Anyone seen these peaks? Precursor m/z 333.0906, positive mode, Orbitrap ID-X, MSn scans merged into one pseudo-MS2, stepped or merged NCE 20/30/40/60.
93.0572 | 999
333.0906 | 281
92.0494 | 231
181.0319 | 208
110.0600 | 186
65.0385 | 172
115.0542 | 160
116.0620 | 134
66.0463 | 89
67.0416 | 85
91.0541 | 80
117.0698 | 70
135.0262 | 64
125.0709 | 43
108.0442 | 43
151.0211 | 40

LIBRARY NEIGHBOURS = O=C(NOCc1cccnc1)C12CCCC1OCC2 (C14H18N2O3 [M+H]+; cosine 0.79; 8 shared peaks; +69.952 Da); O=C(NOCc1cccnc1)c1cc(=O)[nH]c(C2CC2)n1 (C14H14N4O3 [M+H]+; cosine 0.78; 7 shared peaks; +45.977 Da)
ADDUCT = [M+H]+
FORMULA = C16H16N2O4S
DIAGNOSTIC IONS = 91.0541 = benzyl/tropylium
SMILES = O=C(NOCc1cccnc1)C1CCS(=O)(=O)c2ccccc21
